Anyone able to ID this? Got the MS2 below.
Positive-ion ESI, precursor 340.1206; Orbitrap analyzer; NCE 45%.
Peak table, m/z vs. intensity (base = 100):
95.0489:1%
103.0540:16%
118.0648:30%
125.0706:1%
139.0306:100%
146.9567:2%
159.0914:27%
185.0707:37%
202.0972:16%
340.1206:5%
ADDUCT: [M+H]+
FORMULA: C19H18ClN3O
SMILES: Cc1c(C(=O)NC(C)c2ccc(Cl)cc2)cnn1-c1ccccc1
